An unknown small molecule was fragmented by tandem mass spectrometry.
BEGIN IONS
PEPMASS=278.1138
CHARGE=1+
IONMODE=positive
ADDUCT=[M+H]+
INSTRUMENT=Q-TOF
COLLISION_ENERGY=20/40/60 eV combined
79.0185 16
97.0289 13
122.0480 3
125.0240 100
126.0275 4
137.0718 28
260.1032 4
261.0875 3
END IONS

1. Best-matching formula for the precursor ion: C13H16N3O4+
2. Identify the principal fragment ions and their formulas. 137.0718 C7H9N2O+, 125.0240 C6H5O3+, 79.0185 C5H3O+
3. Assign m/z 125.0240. C6H5O3+
4. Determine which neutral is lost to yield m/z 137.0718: C6H7NO3
5. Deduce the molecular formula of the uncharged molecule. C13H15N3O4
6. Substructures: carboxylic acid, amide, furan, pyrazole
7. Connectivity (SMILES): OC(=O)c1ccc(CNC(=O)c2cc(C(C)C)[nH]n2)o1
8. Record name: 5-({[5-(propan-2-yl)-1H-pyrazol-3-yl]formamido}methyl)furan-2-carboxylic acid
